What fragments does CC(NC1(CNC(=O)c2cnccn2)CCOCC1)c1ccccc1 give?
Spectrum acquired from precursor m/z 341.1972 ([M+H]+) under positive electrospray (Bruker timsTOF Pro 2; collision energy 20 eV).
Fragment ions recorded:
97.0654 10%, 105.0704 60%, 190.0982 21%, 202.0982 4%, 219.1247 3%, 220.1089 78%, 237.1353 100%, 341.1983 19%
